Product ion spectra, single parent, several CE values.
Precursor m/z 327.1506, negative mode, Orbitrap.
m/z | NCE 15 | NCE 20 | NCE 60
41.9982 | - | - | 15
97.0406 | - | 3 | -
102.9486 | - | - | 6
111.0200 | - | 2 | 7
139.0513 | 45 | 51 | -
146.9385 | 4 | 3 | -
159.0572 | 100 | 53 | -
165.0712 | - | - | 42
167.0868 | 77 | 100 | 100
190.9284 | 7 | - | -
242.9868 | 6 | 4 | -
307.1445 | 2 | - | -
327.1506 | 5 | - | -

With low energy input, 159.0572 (C6H8FN2O2-) is the prominent product ion; with high energy input, 167.0868 (C13H11-) is.
adduct: [M-H]-
fragments: 167.0868 C13H11-; 165.0712 C13H9-; 159.0572 C6H8FN2O2-; 139.0513 C6H7N2O2-; 41.9982 CNO-
formula: C19H21FN2O2
smiles: CC(NC(=O)C(c1ccccc1)c1ccccc1)C(=O)NCCF
